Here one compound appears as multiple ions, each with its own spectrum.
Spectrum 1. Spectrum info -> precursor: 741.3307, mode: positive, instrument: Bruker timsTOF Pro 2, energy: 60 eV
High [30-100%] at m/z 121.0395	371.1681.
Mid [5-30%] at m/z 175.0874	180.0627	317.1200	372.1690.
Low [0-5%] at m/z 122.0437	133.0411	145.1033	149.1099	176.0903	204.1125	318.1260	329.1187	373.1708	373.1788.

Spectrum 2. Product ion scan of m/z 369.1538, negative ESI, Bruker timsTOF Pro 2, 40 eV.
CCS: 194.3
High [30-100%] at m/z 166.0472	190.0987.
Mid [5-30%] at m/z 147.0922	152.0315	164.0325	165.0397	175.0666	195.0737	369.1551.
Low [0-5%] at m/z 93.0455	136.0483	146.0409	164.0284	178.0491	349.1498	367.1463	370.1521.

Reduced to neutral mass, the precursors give 370.1617 from 741.3307 as [2M+H]+, 370.1611 from 369.1538 as [M-H]-.
Determine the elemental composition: C20H20F2N4O
Which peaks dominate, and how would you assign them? from the [2M+H]+ precursor, 371.1681 C20H21F2N4O+; 317.1200 C19H14FN4+; 121.0395 C6H5N2O+
Structure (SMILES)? O=C(NCCc1c[nH]c2cc(F)cc(F)c12)c1ccc(NCC2CC2)nc1
